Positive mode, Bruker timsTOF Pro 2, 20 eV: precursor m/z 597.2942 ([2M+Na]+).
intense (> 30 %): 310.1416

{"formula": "C17H21NO3", "precursor_ion": "C34H42N2NaO6+"}
